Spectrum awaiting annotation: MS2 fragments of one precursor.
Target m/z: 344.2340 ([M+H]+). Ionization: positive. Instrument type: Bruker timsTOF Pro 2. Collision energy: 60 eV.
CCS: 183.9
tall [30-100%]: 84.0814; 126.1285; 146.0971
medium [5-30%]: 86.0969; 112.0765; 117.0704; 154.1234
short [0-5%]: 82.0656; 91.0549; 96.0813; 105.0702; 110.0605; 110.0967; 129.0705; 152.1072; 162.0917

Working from [M+H]+: M = 344.2340 - 1.0073 = 343.2267 Da.
Mass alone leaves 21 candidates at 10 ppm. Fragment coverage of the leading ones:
C20H29N3O2 +2.2 ppm, 99%
C13H26FN9O +6.7 ppm, 99%
C25H29N -9.5 ppm, 86%
C16H25N9 +10.0 ppm, 86%
Fragment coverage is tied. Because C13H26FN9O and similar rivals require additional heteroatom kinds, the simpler C20H29N3O2 is chosen (+2.2 ppm; RDBE 8).
Identify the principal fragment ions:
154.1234 C9H16NO+, loss of C11H14N2O
146.0971 C10H12N+, loss of C10H18N2O2
112.0765 C6H10NO+, loss of C14H20N2O
86.0969 C5H12N+, loss of C15H18N2O2
84.0814 C5H10N+, loss of C15H20N2O2; tetrahydropyridinium (piperidine type)
Fragment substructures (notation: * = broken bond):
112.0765 *C(=O)N1CCC(*)CC1
86.0969 *C1CCN(*)CC1
84.0814 *C1CCN(*)CC1
Output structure Cc1ccc(C(=O)NC2CCN(C(=O)NC3CCCCC3)CC2)cc1, formula C20H29N3O2.
